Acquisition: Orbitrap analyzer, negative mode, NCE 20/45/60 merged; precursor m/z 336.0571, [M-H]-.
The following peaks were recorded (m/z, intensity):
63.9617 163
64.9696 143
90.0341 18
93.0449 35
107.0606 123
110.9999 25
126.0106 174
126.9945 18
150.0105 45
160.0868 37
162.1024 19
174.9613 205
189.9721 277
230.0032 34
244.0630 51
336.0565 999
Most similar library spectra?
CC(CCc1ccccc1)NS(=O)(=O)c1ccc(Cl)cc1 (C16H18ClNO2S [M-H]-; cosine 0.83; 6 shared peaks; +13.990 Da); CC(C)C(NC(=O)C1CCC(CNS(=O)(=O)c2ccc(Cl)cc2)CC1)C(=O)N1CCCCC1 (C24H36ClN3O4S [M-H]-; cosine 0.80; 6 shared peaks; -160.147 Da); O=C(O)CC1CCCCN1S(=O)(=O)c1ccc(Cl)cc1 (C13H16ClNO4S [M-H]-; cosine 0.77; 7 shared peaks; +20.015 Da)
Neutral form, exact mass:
337.0652
Which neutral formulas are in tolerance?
C10H16ClF4N3OS (+1.5 ppm), C21H8FN3O (-2.3 ppm), C15H16ClN3O2S (-2.4 ppm), C12H16FNO7S (+3.6 ppm); 48 CHNOPSFCl formulas within 5 ppm
What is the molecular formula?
C15H16ClN3O2S
What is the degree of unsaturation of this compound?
9
Which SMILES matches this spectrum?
O=S(=O)(NC1CCN(c2ccccn2)C1)c1cccc(Cl)c1
